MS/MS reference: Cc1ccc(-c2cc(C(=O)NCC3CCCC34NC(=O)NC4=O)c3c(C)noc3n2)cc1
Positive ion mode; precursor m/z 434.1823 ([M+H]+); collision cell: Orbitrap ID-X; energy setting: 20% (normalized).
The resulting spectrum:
(332.139;100) [C20H18N3O2+]; (434.182;34) [C23H24N5O4+]; (403.140;24) [C22H19N4O4+]; (268.108;10) [C15H14N3O2+]
